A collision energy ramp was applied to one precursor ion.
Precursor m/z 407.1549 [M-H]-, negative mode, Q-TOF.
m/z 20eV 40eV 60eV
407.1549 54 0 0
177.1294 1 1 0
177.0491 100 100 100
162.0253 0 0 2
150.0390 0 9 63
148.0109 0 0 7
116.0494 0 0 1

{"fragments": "177.0491 C9H9N2S-; 150.0390 C8H8NS-", "formula": "C22H24N4O2S", "smiles": "CCc1ccc2nc(NC(=O)NCC3CC(=O)N(Cc4ccccc4)C3)sc2c1"}
